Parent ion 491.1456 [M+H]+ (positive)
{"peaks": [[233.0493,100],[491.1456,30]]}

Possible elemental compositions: C19H27F5N2O3S2 (0.0 ppm), C25H20F2N6OS (-0.8 ppm), C16H19F4N10O2P (+3.5 ppm); 218 CHNOPSFCl formulas within 5 ppm
What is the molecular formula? C25H20F2N6OS
Which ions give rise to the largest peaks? 233.0493 C10H9N4OS+
Write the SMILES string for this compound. Cn1c(SCC(=O)N2N=C(c3ccc(F)cc3)CC2c2ccc(F)cc2)nnc1-c1ccncc1
Which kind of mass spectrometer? Orbitrap ID-X
CE: NCE 20
